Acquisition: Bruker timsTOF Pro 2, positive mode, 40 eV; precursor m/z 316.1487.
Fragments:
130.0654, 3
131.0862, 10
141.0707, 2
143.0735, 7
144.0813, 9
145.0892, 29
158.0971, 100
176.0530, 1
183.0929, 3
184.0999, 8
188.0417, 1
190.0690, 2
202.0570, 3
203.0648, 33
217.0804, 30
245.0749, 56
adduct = [M+H]+
formula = C17H21N3OS
smiles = Cc1cc(C)cc(-n2ccnc2SCC(=O)N2CCCC2)c1
name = 2-{[1-(3,5-dimethylphenyl)-1H-imidazol-2-yl]sulfanyl}-1-(pyrrolidin-1-yl)ethan-1-one
